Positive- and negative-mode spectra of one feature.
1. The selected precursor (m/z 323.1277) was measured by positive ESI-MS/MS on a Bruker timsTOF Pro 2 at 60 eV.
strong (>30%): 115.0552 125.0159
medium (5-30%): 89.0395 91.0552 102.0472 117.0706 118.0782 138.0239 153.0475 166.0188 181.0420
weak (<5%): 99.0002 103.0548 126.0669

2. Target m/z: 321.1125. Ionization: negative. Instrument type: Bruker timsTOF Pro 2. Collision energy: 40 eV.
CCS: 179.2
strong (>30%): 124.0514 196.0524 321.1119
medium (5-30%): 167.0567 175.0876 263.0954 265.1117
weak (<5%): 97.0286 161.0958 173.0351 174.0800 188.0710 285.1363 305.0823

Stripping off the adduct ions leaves 322.1204 from 323.1277 as [M+H]+, 322.1198 from 321.1125 as [M-H]-.
Q: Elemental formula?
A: C15H19ClN4O2
Q: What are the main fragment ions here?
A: from the [M-H]- precursor, 285.1363 C15H17N4O2-, 167.0567 C6H7N4O2-, 161.0958 C11H13O-, 124.0514 C5H6N3O-
Q: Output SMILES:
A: CC(C)c1ccc(C(=O)NCCCc2nc(=O)[nH][nH]2)cc1Cl
